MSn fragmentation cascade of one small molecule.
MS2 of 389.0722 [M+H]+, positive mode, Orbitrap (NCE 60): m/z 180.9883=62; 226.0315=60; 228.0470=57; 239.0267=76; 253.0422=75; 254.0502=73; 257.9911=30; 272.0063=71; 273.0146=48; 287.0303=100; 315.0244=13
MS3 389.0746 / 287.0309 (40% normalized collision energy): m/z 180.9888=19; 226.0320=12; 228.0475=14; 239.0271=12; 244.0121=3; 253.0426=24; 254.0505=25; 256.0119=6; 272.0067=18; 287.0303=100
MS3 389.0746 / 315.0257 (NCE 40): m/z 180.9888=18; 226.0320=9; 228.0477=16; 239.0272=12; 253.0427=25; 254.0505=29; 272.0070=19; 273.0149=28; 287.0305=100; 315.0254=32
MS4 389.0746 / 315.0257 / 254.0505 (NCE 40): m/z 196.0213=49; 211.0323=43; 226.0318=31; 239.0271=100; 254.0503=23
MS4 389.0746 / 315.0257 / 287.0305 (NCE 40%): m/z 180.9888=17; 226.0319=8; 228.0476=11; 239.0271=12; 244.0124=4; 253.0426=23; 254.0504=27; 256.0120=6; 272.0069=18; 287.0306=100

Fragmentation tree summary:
C17H17N4O3S2+, minus C3H6N2O2 gives C14H11N2OS2+
C17H17N4O3S2+, minus C2H6N2O gives C15H11N2O2S2+, minus CO gives C14H11N2OS2+
{"formula": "C17H16N4O3S2", "smiles": "CNC(=O)NC(=O)CSc1ncnc2scc(-c3cccc(OC)c3)c12"}
